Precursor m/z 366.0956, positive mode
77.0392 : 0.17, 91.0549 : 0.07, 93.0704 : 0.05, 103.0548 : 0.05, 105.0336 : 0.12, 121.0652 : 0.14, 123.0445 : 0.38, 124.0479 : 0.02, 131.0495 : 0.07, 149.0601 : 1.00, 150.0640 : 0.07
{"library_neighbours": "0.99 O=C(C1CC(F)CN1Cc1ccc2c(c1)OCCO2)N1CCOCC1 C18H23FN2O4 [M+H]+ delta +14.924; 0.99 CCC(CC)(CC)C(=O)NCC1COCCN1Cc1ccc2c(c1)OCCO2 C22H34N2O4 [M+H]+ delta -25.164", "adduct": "[M+H]+", "formula": "C16H19N3O3S2", "fragments": "149.0601 C9H9O2+, 123.0445 C7H7O2+, 121.0652 C8H9O+, 105.0336 C7H5O+, 77.0392 C6H5+", "diagnostic_ions": "91.0549 = benzyl/tropylium; 77.0392 = phenyl", "rdbe": "9", "smiles": "CCN(Cc1ccc2c(c1)OCCO2)C(=O)CSc1nnc(C)s1", "instrument": "Bruker timsTOF Pro 2", "collision_energy": "60 eV", "ccs": "183.4"}
